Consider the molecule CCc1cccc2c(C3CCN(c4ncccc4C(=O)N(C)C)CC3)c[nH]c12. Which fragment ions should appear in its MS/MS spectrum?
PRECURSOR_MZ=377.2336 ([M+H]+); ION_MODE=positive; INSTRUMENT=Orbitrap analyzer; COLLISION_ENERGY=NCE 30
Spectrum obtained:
m=184.1122 i=100, m=161.0710 i=74, m=210.1279 i=48, m=187.0867 i=45, m=332.1758 i=20, m=149.0710 i=13, m=135.0553 i=11, m=199.0867 i=4, m=377.2335 i=2
